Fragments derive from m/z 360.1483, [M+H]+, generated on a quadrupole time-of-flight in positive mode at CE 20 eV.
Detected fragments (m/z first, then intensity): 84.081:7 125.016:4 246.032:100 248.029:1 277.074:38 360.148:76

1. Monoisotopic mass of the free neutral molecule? 359.1401
2. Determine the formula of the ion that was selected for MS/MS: C19H23ClN3O2+
3. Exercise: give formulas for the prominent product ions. 277.074 C14H14ClN2O2+; 246.032 C13H9ClNO2+; 125.016 C7H6Cl+; 84.081 C5H10N+
4. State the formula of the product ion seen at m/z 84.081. C5H10N+
5. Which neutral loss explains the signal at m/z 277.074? C5H9N
6. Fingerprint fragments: 125.016 = chlorobenzyl, 84.081 = tetrahydropyridinium (piperidine type)
7. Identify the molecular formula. C19H22ClN3O2
8. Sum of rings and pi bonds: 10
9. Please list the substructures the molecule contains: amide, secondary amine, benzene ring, pyridine, piperidine, aryl chloride
10. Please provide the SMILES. CN(C(=O)c1ccc(=O)n(Cc2ccccc2Cl)c1)C1CCNCC1
